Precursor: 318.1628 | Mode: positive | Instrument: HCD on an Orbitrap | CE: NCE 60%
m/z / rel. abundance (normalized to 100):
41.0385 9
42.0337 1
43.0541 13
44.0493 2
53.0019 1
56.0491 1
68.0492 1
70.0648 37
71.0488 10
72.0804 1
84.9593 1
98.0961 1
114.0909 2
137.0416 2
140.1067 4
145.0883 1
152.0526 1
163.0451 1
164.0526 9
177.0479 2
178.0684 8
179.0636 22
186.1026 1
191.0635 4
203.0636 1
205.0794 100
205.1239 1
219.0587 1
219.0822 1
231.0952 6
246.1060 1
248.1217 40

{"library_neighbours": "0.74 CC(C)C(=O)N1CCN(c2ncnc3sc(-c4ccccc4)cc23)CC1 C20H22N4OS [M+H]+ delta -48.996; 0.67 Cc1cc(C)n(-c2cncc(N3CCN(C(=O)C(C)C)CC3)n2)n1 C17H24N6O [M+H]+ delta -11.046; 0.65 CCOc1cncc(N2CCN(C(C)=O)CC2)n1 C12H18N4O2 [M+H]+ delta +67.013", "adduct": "[M+H]+", "formula": "C17H23N3OS", "precursor_ion": "C17H24N3OS+", "fragments": "248.1217 C13H18N3S+; 205.0794 C11H13N2S+; 179.0636 C9H11N2S+; 70.0648 C4H8N+; 43.0541 C3H7+", "smiles": "c1c(C)cc2nc(N3CCN(C(=O)CCC)CC3)sc2c1C"}
